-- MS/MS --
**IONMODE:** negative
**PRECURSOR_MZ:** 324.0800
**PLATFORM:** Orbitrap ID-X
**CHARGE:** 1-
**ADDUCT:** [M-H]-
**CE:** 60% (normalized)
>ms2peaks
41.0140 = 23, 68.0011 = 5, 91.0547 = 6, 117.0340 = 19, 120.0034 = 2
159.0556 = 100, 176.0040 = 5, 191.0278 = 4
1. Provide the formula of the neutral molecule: C17H15N3O2S
2. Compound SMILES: CSc1ccccc1-c1nnc(NC(=O)Cc2ccccc2)o1
